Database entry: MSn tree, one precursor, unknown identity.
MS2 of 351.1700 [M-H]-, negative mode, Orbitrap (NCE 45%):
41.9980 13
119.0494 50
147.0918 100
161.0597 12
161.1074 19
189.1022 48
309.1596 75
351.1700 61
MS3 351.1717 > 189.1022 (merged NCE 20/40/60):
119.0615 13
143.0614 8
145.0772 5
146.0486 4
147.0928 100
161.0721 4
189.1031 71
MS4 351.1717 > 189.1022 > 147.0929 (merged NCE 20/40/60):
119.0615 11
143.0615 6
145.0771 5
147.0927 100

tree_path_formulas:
C21H23N2O3- -(C10H10O2)-> C11H13N2O- -(C2H2O)-> C9H11N2-
- Give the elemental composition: C21H24N2O3
- What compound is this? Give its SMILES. COc1ccc(CCC(=O)Nc2ccc3c(c2)N(C(C)=O)CCC3)cc1
